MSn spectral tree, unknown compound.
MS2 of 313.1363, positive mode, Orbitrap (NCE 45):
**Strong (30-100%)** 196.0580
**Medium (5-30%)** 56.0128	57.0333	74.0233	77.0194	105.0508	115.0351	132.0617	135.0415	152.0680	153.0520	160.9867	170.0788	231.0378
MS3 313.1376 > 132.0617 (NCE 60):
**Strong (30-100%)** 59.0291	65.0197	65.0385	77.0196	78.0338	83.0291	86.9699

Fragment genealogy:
C12H20F3N2O4+ -(C6H12FNO4)-> C6H8F2N+
Which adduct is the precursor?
[M+H]+
Write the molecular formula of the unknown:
C12H19F3N2O4
Proposed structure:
C(NC(=O)N1CCC(O)(C(F)(F)F)CC1)C1COCCO1
